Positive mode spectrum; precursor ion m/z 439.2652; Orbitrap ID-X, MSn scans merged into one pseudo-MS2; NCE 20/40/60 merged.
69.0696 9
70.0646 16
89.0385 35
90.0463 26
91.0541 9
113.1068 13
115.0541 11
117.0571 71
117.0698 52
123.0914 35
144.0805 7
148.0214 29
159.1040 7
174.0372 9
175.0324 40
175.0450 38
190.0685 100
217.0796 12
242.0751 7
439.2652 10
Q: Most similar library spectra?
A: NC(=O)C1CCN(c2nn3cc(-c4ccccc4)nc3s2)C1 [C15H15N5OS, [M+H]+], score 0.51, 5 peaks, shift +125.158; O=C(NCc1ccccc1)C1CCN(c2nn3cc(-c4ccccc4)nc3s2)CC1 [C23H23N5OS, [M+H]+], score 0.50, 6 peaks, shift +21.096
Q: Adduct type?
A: [M+H]+
Q: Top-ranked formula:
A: C24H34N6S
Q: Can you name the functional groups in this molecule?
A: tertiary amine, benzene ring, piperidine, piperazine, imidazole
Q: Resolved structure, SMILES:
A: CC(C)c1ccc(-c2cn3nc(N4CCC(CN5CCN(C)CC5)CC4)sc3n2)cc1
